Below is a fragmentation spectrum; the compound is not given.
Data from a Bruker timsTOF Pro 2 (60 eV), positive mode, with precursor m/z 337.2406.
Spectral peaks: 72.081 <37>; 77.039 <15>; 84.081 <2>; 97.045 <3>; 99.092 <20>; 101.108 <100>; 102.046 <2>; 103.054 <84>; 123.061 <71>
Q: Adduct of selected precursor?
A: [M+H]+
Q: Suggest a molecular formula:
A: C18H29FN4O
Q: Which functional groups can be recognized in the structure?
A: tertiary amine; urea; benzene ring; piperazine; aryl fluoride
Q: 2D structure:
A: CN1CCN(C(C)(C)CNC(=O)NCCc2ccc(F)cc2)CC1
